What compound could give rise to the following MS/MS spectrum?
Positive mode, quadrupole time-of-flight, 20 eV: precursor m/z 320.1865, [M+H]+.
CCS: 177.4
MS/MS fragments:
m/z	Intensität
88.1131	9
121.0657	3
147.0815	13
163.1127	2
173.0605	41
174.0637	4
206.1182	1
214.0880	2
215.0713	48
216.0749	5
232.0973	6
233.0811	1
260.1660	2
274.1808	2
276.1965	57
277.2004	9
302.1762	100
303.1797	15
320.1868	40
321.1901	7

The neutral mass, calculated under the [M+H]+ assumption, is 320.1865 - 1.0073 = 319.1792 Da.
19 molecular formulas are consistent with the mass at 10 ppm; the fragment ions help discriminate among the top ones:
C11H25N7O2S +0.6 ppm, 71%
C18H25NO4 +2.7 ppm, 73%
C13H26ClN5O2 +5.4 ppm, 54%
C12H26N5O3P +5.9 ppm, 72%
C11H22FN7O3 +7.5 ppm, 72%
Fragment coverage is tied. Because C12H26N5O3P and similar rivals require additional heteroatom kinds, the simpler C18H25NO4 is chosen (+2.7 ppm; RDBE 7).
Subformula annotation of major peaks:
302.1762 C18H24NO3+, loss of water (H2O)
276.1965 C17H26NO2+, loss of carbon dioxide (CO2)
232.0973 C13H14NO3+, loss of C5H12O
215.0713 C13H11O3+, loss of C5H15NO
173.0605 C11H9O2+, loss of C7H17NO2
147.0815 C10H11O+, loss of C8H15NO3
88.1131 C5H14N+, loss of C13H12O4
Substructures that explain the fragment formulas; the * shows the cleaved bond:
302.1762 *C(=O)C1CCC(=O)N(CC(C)(C)C)C1c1ccc(OC)cc1
276.1965 *C1CCC(=O)N(CC(C)(C)C)C1c1ccc(OC)cc1
88.1131 *N(*)CC(C)(C)C
Structure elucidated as C1CC(C(=O)O)C(c2ccc(OC)cc2)N(CC(C)(C)C)C1=O; its formula is C18H25NO4.
